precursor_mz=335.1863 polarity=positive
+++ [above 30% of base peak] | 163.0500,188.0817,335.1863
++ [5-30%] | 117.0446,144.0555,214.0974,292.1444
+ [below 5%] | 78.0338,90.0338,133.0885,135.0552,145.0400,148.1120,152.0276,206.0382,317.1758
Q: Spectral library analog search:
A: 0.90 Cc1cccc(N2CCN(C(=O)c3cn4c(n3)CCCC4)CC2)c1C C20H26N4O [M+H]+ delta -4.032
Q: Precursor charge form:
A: [M+H]+
Q: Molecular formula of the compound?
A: C20H22N4O
Q: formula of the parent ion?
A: C20H23N4O+
Q: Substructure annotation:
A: amide, aniline nitrogen, benzene ring, pyridine, piperazine, imidazole
Q: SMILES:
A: Cc1ccc(C)c(N2CCN(C(=O)c3cn4ccccc4n3)CC2)c1
Q: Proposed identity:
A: 1-(2,5-DIMETHYLPHENYL)-4-{IMIDAZO[1,2-A]PYRIDINE-2-CARBONYL}PIPERAZINE
Q: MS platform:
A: Orbitrap ID-X
Q: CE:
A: stepped or merged NCE 20/30/60
